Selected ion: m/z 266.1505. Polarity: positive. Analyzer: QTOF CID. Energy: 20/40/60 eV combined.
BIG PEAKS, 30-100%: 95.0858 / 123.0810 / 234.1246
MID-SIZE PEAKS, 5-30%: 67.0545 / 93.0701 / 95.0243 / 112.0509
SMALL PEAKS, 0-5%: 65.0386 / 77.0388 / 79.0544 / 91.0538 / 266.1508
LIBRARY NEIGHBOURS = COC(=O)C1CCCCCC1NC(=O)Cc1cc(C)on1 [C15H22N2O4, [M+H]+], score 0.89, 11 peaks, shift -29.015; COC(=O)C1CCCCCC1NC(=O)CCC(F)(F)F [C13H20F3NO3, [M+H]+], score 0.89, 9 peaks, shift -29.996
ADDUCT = [M+H]+
FORMULA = C13H19N3O3
GROUPS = ester, amide, methoxy, pyrazole
SMILES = COC(=O)C1CCCCCC1NC(=O)c1cc[nH]n1
